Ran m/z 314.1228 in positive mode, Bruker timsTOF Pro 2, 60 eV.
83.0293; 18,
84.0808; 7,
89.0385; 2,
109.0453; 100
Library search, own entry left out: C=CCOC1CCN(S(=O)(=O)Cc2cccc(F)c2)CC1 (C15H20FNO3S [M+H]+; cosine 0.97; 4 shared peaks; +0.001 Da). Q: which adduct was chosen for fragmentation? [M+H]+. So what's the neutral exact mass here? 313.1148. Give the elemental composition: C15H20FNO3S. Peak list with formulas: 109.0453 C7H6F+, 84.0808 C5H10N+. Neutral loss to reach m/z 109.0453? C8H15NO3S. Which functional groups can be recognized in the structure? amide, sulfone, benzene ring, aryl fluoride. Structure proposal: CC(CS(C)(=O)=O)N(C(=O)Cc1cccc(F)c1)C1CC1.
